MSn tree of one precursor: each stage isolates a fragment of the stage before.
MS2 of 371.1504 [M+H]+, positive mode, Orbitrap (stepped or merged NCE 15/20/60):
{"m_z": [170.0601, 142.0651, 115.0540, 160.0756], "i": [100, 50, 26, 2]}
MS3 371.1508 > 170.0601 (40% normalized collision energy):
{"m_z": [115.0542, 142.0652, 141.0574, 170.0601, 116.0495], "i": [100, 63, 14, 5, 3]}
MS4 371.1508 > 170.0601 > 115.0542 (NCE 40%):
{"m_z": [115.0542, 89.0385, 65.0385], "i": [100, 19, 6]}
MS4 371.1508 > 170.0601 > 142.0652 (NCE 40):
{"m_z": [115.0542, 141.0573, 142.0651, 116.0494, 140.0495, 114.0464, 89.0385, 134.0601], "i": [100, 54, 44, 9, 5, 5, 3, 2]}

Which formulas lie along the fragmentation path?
C22H19N4O2+ -(C11H11N3O)-> C11H8NO+ -(C2HNO)-> C9H7+
C22H19N4O2+ -(C11H11N3O)-> C11H8NO+ -(CO)-> C10H8N+
1. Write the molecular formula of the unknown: C22H18N4O2
2. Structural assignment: Cn1nc(-c2ccccc2NC(=O)c2ccc(-n3cccc3)cc2)ccc1=O
